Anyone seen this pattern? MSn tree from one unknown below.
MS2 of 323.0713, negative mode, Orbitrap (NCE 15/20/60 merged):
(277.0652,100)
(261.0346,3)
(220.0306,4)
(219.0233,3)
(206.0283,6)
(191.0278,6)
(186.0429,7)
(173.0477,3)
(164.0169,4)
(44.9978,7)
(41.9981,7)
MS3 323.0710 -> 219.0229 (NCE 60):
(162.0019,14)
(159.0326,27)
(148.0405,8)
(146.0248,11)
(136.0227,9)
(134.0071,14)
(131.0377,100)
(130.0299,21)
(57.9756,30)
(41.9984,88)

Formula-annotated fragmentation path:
C14H15N2O5S- -(C4H8O3)-> C10H7N2O2S-
Q: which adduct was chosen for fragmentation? [M+HCOO]-
Elemental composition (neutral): C13H14N2O3S
In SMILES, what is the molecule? CC1(O)CN(C(=O)c2ccc3c(c2)NC(=O)CS3)C1
